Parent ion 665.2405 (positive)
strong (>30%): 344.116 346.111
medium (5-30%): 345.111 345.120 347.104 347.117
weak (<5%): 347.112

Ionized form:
[2M+Na]+
Formula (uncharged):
C16H20ClN3O2
RDB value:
8
MS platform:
Bruker timsTOF Pro 2
Energy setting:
20 eV
Collision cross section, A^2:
233.5
